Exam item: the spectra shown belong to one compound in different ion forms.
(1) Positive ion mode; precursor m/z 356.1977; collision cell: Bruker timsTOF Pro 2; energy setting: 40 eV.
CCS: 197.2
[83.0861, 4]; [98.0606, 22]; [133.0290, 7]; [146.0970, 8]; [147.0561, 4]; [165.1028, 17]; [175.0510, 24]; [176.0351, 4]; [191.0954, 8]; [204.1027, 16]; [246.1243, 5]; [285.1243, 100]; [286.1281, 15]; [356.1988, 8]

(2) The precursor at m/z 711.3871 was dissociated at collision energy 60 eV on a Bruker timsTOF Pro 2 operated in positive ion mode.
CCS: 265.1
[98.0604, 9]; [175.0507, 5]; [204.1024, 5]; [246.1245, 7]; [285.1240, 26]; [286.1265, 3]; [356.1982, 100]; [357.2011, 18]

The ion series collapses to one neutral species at 355.1904 from 356.1977 as [M+H]+, 355.1899 from 711.3871 as [2M+H]+.
Candidate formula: C20H25N3O3. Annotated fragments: from the [2M+H]+ precursor, 356.1982 C20H26N3O3+; 285.1240 C16H17N2O3+; 246.1245 C13H16N3O2+; 175.0507 C9H7N2O2+; 98.0604 C5H8NO+. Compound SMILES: O=C(c1ccc(OCc2noc(C3CCCCC3)n2)cc1)N1CCCC1. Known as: 5-cyclohexyl-3-{[4-(pyrrolidine-1-carbonyl)phenoxy]methyl}-1,2,4-oxadiazole.
